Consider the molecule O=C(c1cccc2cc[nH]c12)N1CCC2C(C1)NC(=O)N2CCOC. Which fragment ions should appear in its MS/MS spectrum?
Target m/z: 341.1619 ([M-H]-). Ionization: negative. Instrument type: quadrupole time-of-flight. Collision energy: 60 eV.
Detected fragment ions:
205.077(18) [C14H9N2-]
173.071(4) [C10H9N2O-]
159.055(23) [C9H7N2O-]
141.045(100) [C9H5N2-]
116.050(96) [C8H6N-]
115.042(15)
114.034(22) [C8H4N-]
80.051(8) [C5H6N-]
